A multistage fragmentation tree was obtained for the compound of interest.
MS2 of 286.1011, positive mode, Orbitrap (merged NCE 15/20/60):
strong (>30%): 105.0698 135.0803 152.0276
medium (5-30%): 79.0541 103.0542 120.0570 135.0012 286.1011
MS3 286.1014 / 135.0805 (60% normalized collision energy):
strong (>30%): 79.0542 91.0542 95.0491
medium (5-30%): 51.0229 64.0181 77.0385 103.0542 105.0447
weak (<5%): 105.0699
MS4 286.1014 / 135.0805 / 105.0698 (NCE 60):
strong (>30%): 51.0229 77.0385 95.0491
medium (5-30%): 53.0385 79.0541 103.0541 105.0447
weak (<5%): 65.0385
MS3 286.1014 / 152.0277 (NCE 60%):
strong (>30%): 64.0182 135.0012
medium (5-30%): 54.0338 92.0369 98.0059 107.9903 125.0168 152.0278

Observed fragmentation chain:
C15H16N3OS+, minus C6H5N3S gives C9H11O+, minus CH2O gives C8H9+
C15H16N3OS+, minus C9H10O gives C6H6N3S+
Adduct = [M+H]+
Formula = C15H15N3OS
Smiles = COc1ccc(C(C)Nc2ncnc3sccc23)cc1
